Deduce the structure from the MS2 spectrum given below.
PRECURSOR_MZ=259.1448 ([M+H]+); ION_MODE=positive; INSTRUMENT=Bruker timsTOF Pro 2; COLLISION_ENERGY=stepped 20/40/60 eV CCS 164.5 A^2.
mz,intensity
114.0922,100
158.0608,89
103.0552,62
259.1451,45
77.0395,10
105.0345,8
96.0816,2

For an [M+H]+ ion, the uncharged species has mass 259.1448 - 1.0073 = 258.1375 Da.
Mass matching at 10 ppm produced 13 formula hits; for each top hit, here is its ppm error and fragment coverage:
C12H19FN2O3 -1.7 ppm, 41%
C6H20FN6O2P +2.3 ppm, 96%
C15H18N2O2 +2.7 ppm, 100%
C10H19ClN6 +6.0 ppm, 40%
C8H15FN8O +8.7 ppm, 100%
Candidate C15H18N2O2 preferred (+2.7 ppm, RDBE 8); candidates such as C8H15FN8O achieve the same coverage only with more heteroatom kinds.
Annotated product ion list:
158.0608 C10H8NO+, loss of C5H11NO
114.0922 C6H12NO+, loss of C9H7NO
77.0395 C6H5+, loss of C9H14N2O2; phenyl
Proposed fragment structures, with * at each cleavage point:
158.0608 *Cc1ncc(-c2ccccc2)o1
114.0922 *CN1CCC(O)CC1
77.0395 *c1ccccc1
ID: OC1CCN(Cc2ncc(-c3ccccc3)o2)CC1  FORMULA: C15H18N2O2
